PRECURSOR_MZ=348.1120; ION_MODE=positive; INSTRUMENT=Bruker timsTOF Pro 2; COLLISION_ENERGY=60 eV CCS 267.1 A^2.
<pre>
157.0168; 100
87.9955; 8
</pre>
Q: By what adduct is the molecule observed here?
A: [M+H]+
Q: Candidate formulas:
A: C10H18ClN9OS (+1.1 ppm), C17H18ClN3O3 (+3.0 ppm), C12H19Cl2N7O (+5.5 ppm), C10H14F5N5O3 (+8.8 ppm); 83 CHNOPSFCl formulas within 10 ppm
Q: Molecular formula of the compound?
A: C17H18ClN3O3
Q: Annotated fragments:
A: 157.0168 C6H6ClN2O+
Q: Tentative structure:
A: Cc1c(Cl)c(C(=O)N2CC(C(=O)O)C(c3ccccc3)C2)nn1C
